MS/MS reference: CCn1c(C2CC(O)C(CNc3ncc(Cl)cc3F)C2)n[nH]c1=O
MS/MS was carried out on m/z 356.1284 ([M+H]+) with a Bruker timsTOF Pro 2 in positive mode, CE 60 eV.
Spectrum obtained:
m/z:77.0391, relInt:29, annotation:C6H5+
m/z:79.0551, relInt:22
m/z:94.0658, relInt:21
m/z:129.9861, relInt:32, annotation:C5H2ClFN+
m/z:136.0514, relInt:21
m/z:149.0598, relInt:27
m/z:159.0131, relInt:100, annotation:C6H5ClFN2+
m/z:164.0830, relInt:74
Ion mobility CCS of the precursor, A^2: 186.7
